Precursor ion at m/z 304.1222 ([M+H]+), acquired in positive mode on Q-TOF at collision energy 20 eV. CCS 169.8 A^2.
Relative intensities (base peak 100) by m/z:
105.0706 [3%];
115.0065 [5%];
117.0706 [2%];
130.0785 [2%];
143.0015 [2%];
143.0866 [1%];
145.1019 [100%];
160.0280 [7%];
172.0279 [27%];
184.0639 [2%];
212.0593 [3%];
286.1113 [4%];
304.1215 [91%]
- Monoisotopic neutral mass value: 303.1138
- Parent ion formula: C16H19ClN3O+
- Fragmentation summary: 172.0279 C6H7ClN3O+; 160.0280 C5H7ClN3O+; 145.1019 C11H13+
- formula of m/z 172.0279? C6H7ClN3O+
- Identify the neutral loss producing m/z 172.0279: C10H12
- Which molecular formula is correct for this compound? C16H18ClN3O
- Unsaturation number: 9
- Predicted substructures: amide; benzene ring; pyrrolidine; pyrazole; aryl chloride
- Canonical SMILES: c1(Cl)cnn(CC(=O)N2CCCC2c2cccc(C)c2)c1
